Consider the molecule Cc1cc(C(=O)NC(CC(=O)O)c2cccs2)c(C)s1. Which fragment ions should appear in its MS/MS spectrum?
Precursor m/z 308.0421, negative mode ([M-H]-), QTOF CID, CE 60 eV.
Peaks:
{"mz": [65.043, 82.997, 96.004, 109.011, 110.008, 111.027, 180.044, 194.065],
 "intensity": [3, 22, 16, 28, 5, 100, 3, 4],
 "annotation": ["", "C4H3S-", "C5H4S-", "C6H5S-", "C5H4NS-", "C6H7S-", "", "C10H12NOS-"]}
Ion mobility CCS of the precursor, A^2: 176.1
